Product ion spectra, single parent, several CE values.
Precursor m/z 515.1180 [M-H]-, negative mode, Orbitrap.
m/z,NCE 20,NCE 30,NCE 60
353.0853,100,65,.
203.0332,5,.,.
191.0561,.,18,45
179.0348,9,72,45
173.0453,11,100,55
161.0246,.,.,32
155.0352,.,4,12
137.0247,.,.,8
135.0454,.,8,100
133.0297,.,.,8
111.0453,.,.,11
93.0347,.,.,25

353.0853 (C16H17O9-) rules the low-energy spectrum, and 135.0454 (C8H7O2-) rules the high-energy one.
Fragmentation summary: 353.0853 C16H17O9-; 191.0561 C7H11O6-; 179.0348 C9H7O4-; 173.0453 C7H9O5-; 161.0246 C9H5O3-; 155.0352 C7H7O4-; 135.0454 C8H7O2-; 111.0453 C6H7O2-
Composition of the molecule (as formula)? C25H24O12
Give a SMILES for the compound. O=C(C=Cc1ccc(O)c(O)c1)OC1CC(O)(C(=O)O)CC(O)C1OC(=O)C=Cc1ccc(O)c(O)c1
source_family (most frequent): Asteraceae
